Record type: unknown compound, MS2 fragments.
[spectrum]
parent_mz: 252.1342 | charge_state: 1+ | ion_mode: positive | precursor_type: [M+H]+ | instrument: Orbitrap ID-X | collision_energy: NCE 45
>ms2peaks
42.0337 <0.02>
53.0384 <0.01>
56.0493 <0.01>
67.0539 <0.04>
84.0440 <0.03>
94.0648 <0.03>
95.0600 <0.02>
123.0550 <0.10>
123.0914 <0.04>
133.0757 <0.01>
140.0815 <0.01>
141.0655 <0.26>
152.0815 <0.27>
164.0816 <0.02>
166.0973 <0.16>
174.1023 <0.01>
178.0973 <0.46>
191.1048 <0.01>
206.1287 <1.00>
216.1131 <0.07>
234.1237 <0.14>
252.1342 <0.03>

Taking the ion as [M+H]+, the neutral mass is 252.1342 - 1.0073 = 251.1269 Da.
Got 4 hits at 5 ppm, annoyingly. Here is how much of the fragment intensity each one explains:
C12H17N3O3 -0.3 ppm, 97%
C7H18ClN7O +3.1 ppm, 43%
C9H18FN3O4 -4.8 ppm, 9%
The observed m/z 206.1287 matches C11H16N3O+, which is contained in C12H17N3O3 and absent from C7H18ClN7O.
The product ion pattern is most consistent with C12H17N3O3 (mass error -0.3 ppm, RDBE 6).
The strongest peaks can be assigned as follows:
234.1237 C12H16N3O2+, loss of water (H2O)
206.1287 C11H16N3O+, loss of formic acid (or H2O + CO) (CH2O2)
178.0973 C9H12N3O+, loss of C3H6O2
166.0973 C8H12N3O+, loss of C4H6O2
152.0815 C7H10N3O+, loss of C5H8O2
Annotated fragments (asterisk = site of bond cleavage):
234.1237 *C(=O)C1CCCN(c2nc(C)cc(OC)n2)C1
206.1287 *C1CCCN(c2nc(C)cc(OC)n2)C1
Assigned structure COc1cc(C)nc(N2CCCC(C(=O)O)C2)n1; molecular formula C12H17N3O3.
